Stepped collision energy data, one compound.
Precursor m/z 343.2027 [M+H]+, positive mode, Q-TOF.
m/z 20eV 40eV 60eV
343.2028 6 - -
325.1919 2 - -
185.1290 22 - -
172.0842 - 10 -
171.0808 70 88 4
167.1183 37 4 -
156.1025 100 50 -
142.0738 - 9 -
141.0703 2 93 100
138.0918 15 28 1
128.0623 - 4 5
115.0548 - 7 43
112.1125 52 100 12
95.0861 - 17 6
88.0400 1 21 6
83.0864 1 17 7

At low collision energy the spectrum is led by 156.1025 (C8H14NO2+); at high energy, 141.0703 (C11H9+) takes over.
1. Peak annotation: 185.1290 C9H17N2O2+; 171.0808 C12H11O+; 167.1183 C9H15N2O+; 156.1025 C8H14NO2+; 141.0703 C11H9+; 138.0918 C8H12NO+; 115.0548 C9H7+; 112.1125 C7H14N+
2. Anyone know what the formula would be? C20H26N2O3
3. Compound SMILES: COc1ccc2ccccc2c1CNC(=O)N1CCCC(C)(O)CC1
